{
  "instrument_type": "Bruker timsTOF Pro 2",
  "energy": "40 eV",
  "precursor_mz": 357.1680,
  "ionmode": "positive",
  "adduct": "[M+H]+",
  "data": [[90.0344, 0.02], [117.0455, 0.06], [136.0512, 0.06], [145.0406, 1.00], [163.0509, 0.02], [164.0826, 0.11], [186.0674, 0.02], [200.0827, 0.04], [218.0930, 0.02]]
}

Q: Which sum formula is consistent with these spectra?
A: C17H20N6O3
Q: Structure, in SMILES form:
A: CCn1c(C2CC(OC)CN2C(=O)c2cn3ccccc3n2)n[nH]c1=O
